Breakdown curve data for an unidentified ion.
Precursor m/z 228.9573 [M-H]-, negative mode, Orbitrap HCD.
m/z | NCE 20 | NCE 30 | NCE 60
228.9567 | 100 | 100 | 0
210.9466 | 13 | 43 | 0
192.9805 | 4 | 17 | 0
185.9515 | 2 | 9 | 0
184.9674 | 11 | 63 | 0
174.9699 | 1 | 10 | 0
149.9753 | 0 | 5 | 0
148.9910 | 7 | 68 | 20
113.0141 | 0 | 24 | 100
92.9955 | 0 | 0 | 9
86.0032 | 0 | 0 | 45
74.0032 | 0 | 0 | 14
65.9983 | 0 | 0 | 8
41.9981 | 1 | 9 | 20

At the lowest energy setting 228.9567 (C8H3Cl2N2O2-) is the base peak; at the highest, 113.0141 (C7HN2-) is.
Chemical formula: C8H4Cl2N2O2
Class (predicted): Organoheterocyclic compounds > Indoles and derivatives > Hydroxyindoles
Candidate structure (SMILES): O=Nc1c(O)[nH]c2c(Cl)c(Cl)ccc12
